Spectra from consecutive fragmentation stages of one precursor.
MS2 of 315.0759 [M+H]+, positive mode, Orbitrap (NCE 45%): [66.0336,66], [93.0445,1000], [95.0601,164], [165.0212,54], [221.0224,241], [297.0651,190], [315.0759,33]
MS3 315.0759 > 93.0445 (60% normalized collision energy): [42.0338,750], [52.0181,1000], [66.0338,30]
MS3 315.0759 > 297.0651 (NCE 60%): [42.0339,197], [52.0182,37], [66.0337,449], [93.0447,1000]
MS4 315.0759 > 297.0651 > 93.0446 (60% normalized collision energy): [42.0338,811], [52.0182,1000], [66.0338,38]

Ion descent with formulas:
C14H12ClN6O+ -(C9H7ClN4O)-> C5H5N2+
C14H12ClN6O+ -(H2O)-> C14H10ClN6+ -(C9H5ClN4)-> C5H5N2+
Give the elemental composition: C14H11ClN6O
In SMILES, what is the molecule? Cc1nccc(C(=O)Nc2ccn(-c3ncccc3Cl)n2)n1
